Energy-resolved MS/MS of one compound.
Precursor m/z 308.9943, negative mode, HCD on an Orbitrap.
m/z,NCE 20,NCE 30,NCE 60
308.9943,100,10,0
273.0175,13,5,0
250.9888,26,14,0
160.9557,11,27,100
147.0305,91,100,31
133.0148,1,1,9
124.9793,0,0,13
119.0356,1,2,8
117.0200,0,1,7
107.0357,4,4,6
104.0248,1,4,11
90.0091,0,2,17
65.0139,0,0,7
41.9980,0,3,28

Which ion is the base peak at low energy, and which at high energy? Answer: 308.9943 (C12H7Cl2N4O2-) and 160.9557 (C6H3Cl2O-), respectively.
{"adduct": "[M-H]-", "formula": "C12H8Cl2N4O2", "smiles": "N#Cc1cn[nH]c1NC(=O)COc1ccc(Cl)cc1Cl"}
